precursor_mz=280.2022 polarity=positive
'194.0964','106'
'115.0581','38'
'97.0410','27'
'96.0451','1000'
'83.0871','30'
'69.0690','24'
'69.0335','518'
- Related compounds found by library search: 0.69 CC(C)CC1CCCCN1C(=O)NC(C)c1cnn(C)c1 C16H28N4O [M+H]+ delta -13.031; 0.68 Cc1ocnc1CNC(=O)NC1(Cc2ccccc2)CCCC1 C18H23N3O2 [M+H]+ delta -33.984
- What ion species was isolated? [M+H]+
- Deduce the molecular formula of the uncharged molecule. C15H25N3O2
- Which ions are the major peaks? 96.0451 C5H6NO+, 83.0871 C6H11+, 69.0335 C4H5O+
- Assign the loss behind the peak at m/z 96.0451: C10H20N2O
- Which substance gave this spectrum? 3-[(5-methyl-1,3-oxazol-4-yl)methyl]-1-[2-(propan-2-yl)cyclohexyl]urea
- Structural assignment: Cc1ocnc1CNC(=O)NC1CCCCC1C(C)C
- MS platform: Bruker timsTOF Pro 2
- Energy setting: 60 eV
- CCS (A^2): 169.8
